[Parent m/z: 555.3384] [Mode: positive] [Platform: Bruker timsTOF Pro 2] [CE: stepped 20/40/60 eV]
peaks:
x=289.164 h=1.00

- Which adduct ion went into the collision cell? [2M+Na]+
- Based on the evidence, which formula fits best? C13H22N4O2
- MS2 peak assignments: 289.164 C13H22N4NaO2+
